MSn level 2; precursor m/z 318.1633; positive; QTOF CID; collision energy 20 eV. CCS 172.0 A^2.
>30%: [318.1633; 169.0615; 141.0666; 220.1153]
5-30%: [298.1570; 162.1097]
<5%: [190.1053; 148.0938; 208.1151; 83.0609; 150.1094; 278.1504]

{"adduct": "[M+H]+", "formula": "C14H21F2N3O3", "smiles": "CCc1noc(COCC(=O)N2CC(C)C(F)(F)C(C)C2)n1", "name": "1-(4,4-difluoro-3,5-dimethylpiperidin-1-yl)-2-[(3-ethyl-1,2,4-oxadiazol-5-yl)methoxy]ethan-1-one"}
